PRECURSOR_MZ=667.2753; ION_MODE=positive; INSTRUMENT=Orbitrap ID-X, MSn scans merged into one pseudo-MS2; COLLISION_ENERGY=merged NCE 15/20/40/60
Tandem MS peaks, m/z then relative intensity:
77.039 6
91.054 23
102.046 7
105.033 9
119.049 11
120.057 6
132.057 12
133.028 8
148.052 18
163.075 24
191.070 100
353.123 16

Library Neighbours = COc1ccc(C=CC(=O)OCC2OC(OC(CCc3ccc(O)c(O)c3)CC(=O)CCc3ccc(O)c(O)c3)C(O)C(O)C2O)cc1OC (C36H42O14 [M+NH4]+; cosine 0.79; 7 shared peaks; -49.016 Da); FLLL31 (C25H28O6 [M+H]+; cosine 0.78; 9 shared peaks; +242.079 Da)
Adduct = [M+H]+
Formula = C36H42O12
Groups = ester, ketone, phenol, alcohol, methoxy, glycoside, benzene ring
Smiles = COc1ccc(C=CC(=O)OCC2OC(OC(CCc3ccc(O)cc3)CC(=O)CCc3ccc(O)cc3)C(O)C(O)C2O)cc1OC
